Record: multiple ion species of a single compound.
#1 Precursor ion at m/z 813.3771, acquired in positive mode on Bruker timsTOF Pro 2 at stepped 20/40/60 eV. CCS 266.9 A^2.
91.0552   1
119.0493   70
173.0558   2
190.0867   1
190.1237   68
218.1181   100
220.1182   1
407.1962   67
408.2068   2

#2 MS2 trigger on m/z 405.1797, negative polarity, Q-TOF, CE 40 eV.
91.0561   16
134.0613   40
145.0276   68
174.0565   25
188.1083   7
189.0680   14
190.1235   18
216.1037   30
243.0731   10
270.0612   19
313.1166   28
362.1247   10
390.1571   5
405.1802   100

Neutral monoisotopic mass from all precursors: 406.1849 from 813.3771 as [2M+H]+, 406.1870 from 405.1797 as [M-H]-.
{"formula": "C22H25F3N2O2", "fragments": "from the [2M+H]+ precursor, 218.1181 C13H16NO2+, 119.0493 C8H7O+", "smiles": "Cc1ccccc1C(=O)NC(C(=O)NC(C)c1cccc(C(F)(F)F)c1)C(C)C"}
